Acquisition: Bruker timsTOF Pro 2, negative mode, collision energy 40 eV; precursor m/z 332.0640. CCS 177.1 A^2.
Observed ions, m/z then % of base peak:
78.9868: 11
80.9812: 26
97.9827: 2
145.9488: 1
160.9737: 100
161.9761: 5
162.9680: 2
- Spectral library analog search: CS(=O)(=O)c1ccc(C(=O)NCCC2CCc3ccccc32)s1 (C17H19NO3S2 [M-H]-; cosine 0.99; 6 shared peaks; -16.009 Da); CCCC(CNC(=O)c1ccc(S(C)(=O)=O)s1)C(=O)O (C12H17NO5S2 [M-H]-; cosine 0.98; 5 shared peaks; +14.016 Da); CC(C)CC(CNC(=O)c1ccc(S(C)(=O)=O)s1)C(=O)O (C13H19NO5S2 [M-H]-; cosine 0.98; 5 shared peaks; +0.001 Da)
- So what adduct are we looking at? [M-H]-
- Formula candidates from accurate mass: C10H12FN5O7 (-2.4 ppm), C13H19NO5S2 (+2.4 ppm), C14H9F6N3 (+3.6 ppm), C10H16Cl2F3N5 (-6.6 ppm); 82 CHNOPSFCl formulas within 10 ppm
- What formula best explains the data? C13H19NO5S2
- MS2 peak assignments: 160.9737 C5H5O2S2-, 80.9812 C4HS-, 78.9868 CH3O2S-
- Structure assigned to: 3-[1-(5-methanesulfonylthiophen-2-yl)-N-(2-methylpropyl)formamido]propanoic acid
- Top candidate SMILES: C(C(C)C)N(CCC(=O)O)C(=O)c1ccc(S(C)(=O)=O)s1
